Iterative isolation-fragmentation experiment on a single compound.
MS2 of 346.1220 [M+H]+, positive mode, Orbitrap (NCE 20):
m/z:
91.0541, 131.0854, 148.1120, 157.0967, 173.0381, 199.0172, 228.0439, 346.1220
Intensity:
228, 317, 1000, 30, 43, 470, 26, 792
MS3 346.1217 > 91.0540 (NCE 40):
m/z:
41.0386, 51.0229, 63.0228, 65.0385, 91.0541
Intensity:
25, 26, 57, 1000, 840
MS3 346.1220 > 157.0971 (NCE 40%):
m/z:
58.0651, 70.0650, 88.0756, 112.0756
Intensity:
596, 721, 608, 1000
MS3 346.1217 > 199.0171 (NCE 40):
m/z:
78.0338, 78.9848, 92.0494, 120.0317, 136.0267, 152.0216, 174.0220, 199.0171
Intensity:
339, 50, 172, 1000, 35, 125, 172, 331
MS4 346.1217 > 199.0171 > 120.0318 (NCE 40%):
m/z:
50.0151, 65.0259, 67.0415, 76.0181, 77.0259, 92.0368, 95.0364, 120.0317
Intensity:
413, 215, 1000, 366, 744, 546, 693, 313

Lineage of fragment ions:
C17H20N3O3S+ -(C10H13N3O3S)-> C7H7+
C17H20N3O3S+ -(C10H13N)-> C7H7N2O3S+ -(CH3O2S)-> C6H4N2O+
{"formula": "C17H19N3O3S", "smiles": "CC1(c2ccccc2)CN(C(=O)Nc2ccc(S(C)(=O)=O)cn2)C1"}
